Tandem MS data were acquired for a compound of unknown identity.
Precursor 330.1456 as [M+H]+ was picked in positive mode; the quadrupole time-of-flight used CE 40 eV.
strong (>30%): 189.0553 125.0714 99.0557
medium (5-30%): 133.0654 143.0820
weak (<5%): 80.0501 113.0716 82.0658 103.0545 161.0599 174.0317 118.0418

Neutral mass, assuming [M+H]+: 330.1456 - 1.0073 = 329.1383 Da.
Of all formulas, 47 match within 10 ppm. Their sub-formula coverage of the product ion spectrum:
C17H19N3O4 +2.3 ppm, 98%
C11H20N7O3P +5.5 ppm, 98%
C10H16FN9O3 +7.0 ppm, 98%
Tie-break: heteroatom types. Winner C17H19N3O4 (+2.3 ppm, RDBE 10); runner-up C11H20N7O3P needs more element kinds.
Given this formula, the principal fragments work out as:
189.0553 C11H9O3+, loss of C6H11N3O
133.0654 C9H9O+, loss of C8H11N3O3
125.0714 C6H9N2O+, loss of C11H11NO3
99.0557 C4H7N2O+, loss of C13H13NO3
80.0501 C5H6N+, loss of C12H14N2O4
Suggested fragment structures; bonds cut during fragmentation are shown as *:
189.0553 *C(=O)c1oc2c(OC)cccc2c1C
133.0654 *c1oc2c(*)cccc2c1C
125.0714 *CC(C*)N1CCNC1=O
99.0557 *C(*)N1CCNC1=O
The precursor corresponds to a C17H19N3O4 species with structure c1cc(OC)c2oc(C(=O)N3CC(N4CCNC4=O)C3)c(C)c2c1.
